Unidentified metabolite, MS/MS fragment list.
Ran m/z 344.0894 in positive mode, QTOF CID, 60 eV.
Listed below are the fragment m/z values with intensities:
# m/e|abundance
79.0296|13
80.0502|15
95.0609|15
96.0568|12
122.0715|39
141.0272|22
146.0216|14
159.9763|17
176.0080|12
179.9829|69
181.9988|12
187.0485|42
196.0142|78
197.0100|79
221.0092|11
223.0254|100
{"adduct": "[M+H]+", "formula": "C14H13ClF3N5", "groups": "aniline nitrogen; pyridine; piperazine; pyrimidine; trifluoromethyl; aryl chloride", "smiles": "FC(F)(F)c1cnc(N2CCN(c3ncccn3)CC2)c(Cl)c1", "name": "2-{4-[3-chloro-5-(trifluoromethyl)pyridin-2-yl]piperazin-1-yl}pyrimidine"}
